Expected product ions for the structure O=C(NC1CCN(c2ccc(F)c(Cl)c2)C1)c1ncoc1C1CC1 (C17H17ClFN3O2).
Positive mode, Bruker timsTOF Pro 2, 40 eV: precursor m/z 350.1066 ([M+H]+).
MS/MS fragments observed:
#M/Z,intensity
212.0514,3
198.0487,100
196.0335,12
170.0173,4
163.0794,5
162.0722,3
158.0174,19
157.0007,4
156.0016,32
148.0567,3
136.0401,50
135.0501,5
128.9911,4
108.0452,35
94.0294,2
80.0502,9
CCS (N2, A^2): 182.3
